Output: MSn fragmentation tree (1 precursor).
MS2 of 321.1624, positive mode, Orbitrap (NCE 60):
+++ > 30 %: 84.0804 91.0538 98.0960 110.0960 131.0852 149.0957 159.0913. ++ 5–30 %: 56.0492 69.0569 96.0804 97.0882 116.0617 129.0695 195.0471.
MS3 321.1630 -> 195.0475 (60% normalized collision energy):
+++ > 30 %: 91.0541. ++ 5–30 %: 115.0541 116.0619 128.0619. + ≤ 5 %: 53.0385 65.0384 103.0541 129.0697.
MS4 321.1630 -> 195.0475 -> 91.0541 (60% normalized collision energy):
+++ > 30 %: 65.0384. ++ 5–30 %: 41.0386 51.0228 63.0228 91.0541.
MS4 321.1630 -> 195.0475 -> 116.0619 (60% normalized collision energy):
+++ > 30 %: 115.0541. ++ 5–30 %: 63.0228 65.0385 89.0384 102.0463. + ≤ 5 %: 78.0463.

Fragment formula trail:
C17H25N2O2S+ -(C7H14N2)-> C10H11O2S+ -(C3H4O2S)-> C7H7+
C17H25N2O2S+ -(C7H14N2)-> C10H11O2S+ -(CH3O2S)-> C9H8+
{"adduct": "[M+H]+", "formula": "C17H24N2O2S", "smiles": "c1c(S(=O)(=O)N2CC(N3CCCC3)C2)ccc2c1CCCC2"}
